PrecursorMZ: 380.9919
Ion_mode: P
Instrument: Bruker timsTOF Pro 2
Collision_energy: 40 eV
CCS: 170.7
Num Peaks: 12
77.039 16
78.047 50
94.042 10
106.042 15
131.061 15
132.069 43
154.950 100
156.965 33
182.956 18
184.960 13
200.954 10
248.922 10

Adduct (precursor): [M+H]+. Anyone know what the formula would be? C15H13BrN2O3S. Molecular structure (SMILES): COc1ccc(Br)cc1S(=O)(=O)n1c(C)nc2ccccc21.
